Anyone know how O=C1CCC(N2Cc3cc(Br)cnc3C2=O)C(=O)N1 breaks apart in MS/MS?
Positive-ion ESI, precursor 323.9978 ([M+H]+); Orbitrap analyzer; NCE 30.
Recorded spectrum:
212.9654[100]
250.9811[54]
278.9763[14]
323.9978[9]
84.0439[8]
234.9860[3]
